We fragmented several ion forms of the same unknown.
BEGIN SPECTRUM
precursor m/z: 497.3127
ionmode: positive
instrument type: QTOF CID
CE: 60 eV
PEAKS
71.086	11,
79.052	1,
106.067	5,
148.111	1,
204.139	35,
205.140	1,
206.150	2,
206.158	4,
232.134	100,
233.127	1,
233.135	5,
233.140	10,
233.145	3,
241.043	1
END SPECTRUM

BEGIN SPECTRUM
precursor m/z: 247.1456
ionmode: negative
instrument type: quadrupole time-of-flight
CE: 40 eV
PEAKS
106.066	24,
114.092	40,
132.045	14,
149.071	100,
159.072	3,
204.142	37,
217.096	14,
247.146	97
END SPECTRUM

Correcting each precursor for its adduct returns 248.1527 from 497.3127 as [2M+H]+, 248.1529 from 247.1456 as [M-H]-.
1. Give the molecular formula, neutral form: C14H20N2O2
2. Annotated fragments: from the [2M+H]+ precursor, 232.134 C14H18NO2+, 204.139 C13H18NO+, 71.086 C5H11+
3. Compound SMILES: CCC(C)(C)C(=O)Nc1ccc(C)c(C(N)=O)c1
